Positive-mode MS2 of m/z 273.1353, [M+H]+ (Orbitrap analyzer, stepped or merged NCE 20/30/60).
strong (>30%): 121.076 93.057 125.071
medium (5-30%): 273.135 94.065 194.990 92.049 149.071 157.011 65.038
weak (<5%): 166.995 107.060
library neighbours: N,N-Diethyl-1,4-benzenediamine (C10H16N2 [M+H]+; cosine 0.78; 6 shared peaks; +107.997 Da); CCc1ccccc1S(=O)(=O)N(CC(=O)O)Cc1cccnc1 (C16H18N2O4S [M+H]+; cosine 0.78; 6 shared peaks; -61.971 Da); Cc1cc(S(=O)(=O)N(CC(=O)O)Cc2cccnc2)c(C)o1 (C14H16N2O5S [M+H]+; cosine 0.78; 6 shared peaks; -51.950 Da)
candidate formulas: C8H22Cl2N6 (-1.0 ppm), C14H16N4O2 (+2.6 ppm), C10H21FO7 (+3.3 ppm), C14H24OS2 (+4.3 ppm); 10 CHNOPSFCl formulas within 5 ppm
formula: C14H16N4O2
fragments: 149.071 C8H9N2O+, 125.071 C6H9N2O+, 121.076 C7H9N2+, 107.060 C6H7N2+, 94.065 C6H8N+, 93.057 C6H7N+, 92.049 C6H6N+, 65.038 C5H5+
smiles: O=C(NOCc1cccnc1)C1CCCc2cn[nH]c21
